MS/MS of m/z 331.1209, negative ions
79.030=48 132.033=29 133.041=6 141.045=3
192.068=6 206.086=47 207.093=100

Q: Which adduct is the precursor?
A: [M-H]-
Q: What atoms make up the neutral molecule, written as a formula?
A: C19H16N4O2
Q: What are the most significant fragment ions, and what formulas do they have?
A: 207.093 C14H11N2-; 206.086 C14H10N2-; 133.041 C7H5N2O-; 132.033 C7H4N2O-; 79.030 C4H3N2-
Q: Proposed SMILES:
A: Cc1ccc(C(=O)Nc2ccccc2NC(=O)c2ccnnc2)cc1
Q: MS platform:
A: Bruker timsTOF Pro 2
Q: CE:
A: 60 eV
Q: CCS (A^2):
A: 181.0
